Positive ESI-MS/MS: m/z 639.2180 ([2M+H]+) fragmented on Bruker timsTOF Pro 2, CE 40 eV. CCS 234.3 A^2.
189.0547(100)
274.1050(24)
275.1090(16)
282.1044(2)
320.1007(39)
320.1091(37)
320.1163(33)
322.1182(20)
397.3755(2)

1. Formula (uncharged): C16H17NO6
2. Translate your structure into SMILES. COc1cccc2c(C)c(C(=O)N3CCOCC3C(=O)O)oc12
